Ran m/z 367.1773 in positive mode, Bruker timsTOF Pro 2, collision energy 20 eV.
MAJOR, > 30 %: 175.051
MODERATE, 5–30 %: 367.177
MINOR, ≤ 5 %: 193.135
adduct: [M+H-H2O]+
neutral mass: 384.1798
formula: C20H24N4O4
precursor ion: C20H23N4O3+
groups: ester; amide; methoxy; urea; benzene ring
smiles: CCc1[nH]c(C(=O)Nc2cccc(N3CCCNC3=O)c2)c(C)c1C(=O)OC
